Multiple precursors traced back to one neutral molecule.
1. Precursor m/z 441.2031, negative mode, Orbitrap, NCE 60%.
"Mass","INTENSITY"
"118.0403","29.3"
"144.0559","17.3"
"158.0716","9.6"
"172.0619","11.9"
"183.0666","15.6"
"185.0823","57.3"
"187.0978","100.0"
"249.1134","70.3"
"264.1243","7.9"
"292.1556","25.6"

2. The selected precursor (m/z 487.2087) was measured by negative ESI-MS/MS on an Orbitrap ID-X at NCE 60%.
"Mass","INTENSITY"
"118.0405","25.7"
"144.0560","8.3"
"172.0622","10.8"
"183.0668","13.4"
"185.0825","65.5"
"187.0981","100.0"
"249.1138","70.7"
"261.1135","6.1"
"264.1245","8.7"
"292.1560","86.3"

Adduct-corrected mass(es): 442.2104 from 441.2031 as [M-H]-; 442.2105 from 487.2087 as [M+HCOO]-.
- Which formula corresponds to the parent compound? C25H26N6O2
- Major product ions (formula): from the [M+HCOO]- precursor, 144.0560 C8H6N3-; 118.0405 C6H4N3-
- Chemotaxonomic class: Benzenoids > Benzene and substituted derivatives
- Structure, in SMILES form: COc1ccc(NC(=O)N2CCC3(C2)Nc2cccnc2N=C3NCc2ccccc2)cc1
